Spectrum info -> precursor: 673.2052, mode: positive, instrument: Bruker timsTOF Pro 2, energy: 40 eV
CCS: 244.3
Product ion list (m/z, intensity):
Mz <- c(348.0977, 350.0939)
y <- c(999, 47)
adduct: [2M+Na]+
neutral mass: 325.1081
formula: C16H20ClNO4
precursor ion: C32H40Cl2N2NaO8+
